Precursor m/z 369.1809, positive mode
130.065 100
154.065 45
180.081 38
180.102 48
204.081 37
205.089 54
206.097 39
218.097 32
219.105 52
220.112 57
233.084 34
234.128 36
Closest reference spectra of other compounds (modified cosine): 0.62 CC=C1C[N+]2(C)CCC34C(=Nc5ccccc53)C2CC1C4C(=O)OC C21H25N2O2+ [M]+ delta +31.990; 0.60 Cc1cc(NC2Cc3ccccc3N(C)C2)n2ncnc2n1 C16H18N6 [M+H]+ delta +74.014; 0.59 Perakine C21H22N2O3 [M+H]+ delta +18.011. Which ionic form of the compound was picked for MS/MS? [M+H]+. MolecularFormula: C21H24N2O4. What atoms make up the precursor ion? C21H25N2O4+. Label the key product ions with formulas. 220.112 C16H14N+, 219.105 C16H13N+, 205.089 C15H11N+, 180.102 C10H14NO2+, 130.065 C9H8N+. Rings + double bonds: 11. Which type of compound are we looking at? Vobasan alkaloids. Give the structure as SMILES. CC=C1C[N+](C)([O-])C2Cc3c([nH]c4ccccc34)C(=O)CC1C2C(=O)OC. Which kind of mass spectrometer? Orbitrap ID-X. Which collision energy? NCE 60.
